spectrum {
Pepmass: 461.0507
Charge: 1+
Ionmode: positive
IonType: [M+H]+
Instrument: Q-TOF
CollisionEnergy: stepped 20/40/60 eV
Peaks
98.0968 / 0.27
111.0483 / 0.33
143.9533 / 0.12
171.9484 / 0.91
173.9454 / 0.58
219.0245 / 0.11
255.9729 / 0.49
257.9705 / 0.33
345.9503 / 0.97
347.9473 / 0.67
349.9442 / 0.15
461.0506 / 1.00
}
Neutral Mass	460.0427
Precursor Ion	C19H20Cl2FN2O4S+
Formula	C19H19Cl2FN2O4S
Groups	amide; aniline nitrogen; sulfonamide; benzene ring; morpholine; aryl fluoride; aryl chloride
Smiles	CC1CN(C(=O)c2cc(S(=O)(=O)Nc3ccccc3F)c(Cl)cc2Cl)CC(C)O1
